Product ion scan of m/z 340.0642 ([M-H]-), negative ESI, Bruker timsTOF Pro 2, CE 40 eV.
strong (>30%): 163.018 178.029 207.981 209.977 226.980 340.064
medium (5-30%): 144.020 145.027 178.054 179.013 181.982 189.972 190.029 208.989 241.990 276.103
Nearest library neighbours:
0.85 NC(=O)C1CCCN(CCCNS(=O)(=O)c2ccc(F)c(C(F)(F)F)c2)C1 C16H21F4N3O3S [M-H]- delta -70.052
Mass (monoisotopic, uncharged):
341.0709
Deduce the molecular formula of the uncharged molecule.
C13H15F4NO3S
Looking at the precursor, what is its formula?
C13H14F4NO3S-
Structure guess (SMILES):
O=S(=O)(NCC1CCCOC1)c1ccc(F)c(C(F)(F)F)c1
Chemical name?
4-fluoro-N-[(oxan-3-yl)methyl]-3-(trifluoromethyl)benzene-1-sulfonamide
